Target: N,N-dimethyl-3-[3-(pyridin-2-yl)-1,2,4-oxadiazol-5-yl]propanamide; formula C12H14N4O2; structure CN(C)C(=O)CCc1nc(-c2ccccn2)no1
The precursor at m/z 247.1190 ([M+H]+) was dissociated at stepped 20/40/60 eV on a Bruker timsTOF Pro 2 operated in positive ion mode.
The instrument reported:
72.045 32 C3H6NO+
72.081 3 C4H10N+
78.034 41 C5H4N+
100.076 28 C5H10NO+
105.045 3
120.056 100 C6H6N3+
121.040 4
128.071 45
174.067 37 C9H8N3O+
202.062 15 C10H8N3O2+
247.119 35 C12H15N4O2+
CCS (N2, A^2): 156.1
